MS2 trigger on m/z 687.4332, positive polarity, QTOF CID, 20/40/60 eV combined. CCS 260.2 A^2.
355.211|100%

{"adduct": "[2M+Na]+", "formula": "C18H28N4O2", "precursor_ion": "C36H56N8NaO4+", "fragments": "355.211 C18H28N4NaO2+"}
